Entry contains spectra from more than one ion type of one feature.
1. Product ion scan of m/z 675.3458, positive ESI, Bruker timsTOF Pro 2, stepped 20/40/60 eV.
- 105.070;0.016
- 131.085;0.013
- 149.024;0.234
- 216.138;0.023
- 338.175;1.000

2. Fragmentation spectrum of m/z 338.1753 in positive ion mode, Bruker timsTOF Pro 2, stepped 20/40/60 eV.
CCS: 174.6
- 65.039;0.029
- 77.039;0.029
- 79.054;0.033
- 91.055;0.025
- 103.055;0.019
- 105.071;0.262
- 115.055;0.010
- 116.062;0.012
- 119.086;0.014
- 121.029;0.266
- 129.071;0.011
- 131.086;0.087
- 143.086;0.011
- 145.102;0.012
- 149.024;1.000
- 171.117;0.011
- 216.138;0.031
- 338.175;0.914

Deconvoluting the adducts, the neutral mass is 337.1693 from 675.3458 as [2M+H]+, 337.1680 from 338.1753 as [M+H]+.
Q: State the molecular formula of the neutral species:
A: C21H23NO3
Q: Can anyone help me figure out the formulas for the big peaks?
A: from the [2M+H]+ precursor, 338.175 C21H24NO3+, 149.024 C8H5O3+
Q: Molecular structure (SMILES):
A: Cc1ccc(CC2CCCN(C(=O)c3ccc4c(c3)OCO4)C2)cc1
Q: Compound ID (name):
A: 1-(1,3-dioxaindane-5-carbonyl)-3-[(4-methylphenyl)methyl]piperidine
